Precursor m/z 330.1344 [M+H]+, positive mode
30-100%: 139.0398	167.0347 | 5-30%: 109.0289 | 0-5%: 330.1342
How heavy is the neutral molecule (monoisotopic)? 329.1263. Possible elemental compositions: C9H21F2N7S2 (+1.0 ppm), C18H19NO5 (+2.4 ppm), C11H16FN7O4 (+7.1 ppm), C15H23NO5S (-7.8 ppm), C16H18F3NO3 (+9.9 ppm); 44 CHNOPSFCl formulas within 10 ppm. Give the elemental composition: C18H19NO5. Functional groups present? amide, methoxy, benzene ring. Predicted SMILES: COC1(c2ccccc2)CN(C(=O)COc2c(C)occc2=O)C1. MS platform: Bruker timsTOF Pro 2. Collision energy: stepped 20/40/60 eV. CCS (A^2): 178.3.
